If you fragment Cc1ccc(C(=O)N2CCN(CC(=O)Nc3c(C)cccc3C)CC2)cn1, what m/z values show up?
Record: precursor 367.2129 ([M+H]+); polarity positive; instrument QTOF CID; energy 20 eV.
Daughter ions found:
'99.0921' '36' [C5H11N2+]
'120.0446' '5' [C7H6NO+]
'163.0872' '3' [C9H11N2O+]
'218.1293' '100' [C12H16N3O+]
'367.2134' '98' [C21H27N4O2+]
